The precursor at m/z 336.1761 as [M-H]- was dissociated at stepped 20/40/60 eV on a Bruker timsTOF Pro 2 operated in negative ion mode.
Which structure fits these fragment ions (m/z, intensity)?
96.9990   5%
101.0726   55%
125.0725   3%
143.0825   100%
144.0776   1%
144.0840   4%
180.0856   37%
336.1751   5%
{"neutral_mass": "337.1824", "formula": "C17H27N3O2S", "precursor_ion": "C17H26N3O2S-", "fragments": "180.0856 C10H14NS-, 143.0825 C6H11N2O2-, 101.0726 C4H9N2O-", "smiles": "CC(=O)NC(C)(C)C(=O)NCCc1nc(C2CCCCC2)cs1"}
